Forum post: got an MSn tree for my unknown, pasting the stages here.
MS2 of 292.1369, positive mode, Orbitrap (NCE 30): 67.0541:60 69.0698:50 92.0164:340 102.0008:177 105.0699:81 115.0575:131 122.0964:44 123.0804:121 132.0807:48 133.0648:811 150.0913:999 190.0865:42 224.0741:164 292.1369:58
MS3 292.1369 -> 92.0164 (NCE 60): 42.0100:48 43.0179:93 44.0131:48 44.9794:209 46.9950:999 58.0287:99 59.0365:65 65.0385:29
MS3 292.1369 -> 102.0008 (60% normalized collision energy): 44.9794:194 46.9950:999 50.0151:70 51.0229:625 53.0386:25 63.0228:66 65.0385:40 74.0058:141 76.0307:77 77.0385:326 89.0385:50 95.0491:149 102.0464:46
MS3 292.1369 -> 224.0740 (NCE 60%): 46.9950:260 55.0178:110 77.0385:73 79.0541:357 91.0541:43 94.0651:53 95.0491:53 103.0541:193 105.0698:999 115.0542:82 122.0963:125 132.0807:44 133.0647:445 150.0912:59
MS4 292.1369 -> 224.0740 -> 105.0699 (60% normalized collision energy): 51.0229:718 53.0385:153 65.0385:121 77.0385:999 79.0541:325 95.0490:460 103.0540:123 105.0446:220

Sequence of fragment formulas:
C16H22NO2S+ -(C14H16O)-> C2H6NOS+
C16H22NO2S+ -(C13H18O)-> C3H4NOS+
C16H22NO2S+ -(C5H8)-> C11H14NO2S+ -(C3H5NO2S)-> C8H9+
{"adduct": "[M+H-H2O]+", "formula": "C16H23NO3S", "smiles": "O=C(CSC1CCCC1)NCC1(O)CCCc2occc21"}
